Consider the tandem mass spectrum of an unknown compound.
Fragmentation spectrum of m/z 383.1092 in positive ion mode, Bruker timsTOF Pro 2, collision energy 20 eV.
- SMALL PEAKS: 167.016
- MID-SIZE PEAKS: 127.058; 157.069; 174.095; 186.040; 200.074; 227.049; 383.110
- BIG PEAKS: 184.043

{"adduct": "[M+H]+", "formula": "C17H22N2O4S2", "rdbe": "8", "smiles": "O=C(NC1CCOC2(CCSC2)C1)NC1CS(=O)(=O)c2ccccc21"}
